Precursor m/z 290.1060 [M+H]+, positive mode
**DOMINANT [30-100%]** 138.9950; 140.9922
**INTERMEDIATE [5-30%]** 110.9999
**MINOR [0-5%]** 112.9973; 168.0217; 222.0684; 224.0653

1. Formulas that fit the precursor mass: C15H16ClN3O (+1.8 ppm), C14H21Cl2NO (-4.5 ppm), C10H16ClF4N3 (+6.3 ppm), C10H16FN5O2S (-7.4 ppm), C10H18F3NO3S (+9.6 ppm); 37 CHNOPSFCl formulas within 10 ppm
2. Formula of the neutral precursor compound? C15H16ClN3O
3. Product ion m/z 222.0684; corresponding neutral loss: C3H4N2
4. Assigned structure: O=C(c1ccccc1Cl)N1CCCC(n2ccnc2)C1
5. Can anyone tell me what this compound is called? 1-(2-chlorobenzoyl)-3-(1H-imidazol-1-yl)piperidine
6. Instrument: Bruker timsTOF Pro 2
7. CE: 40 eV
8. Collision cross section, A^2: 161.4
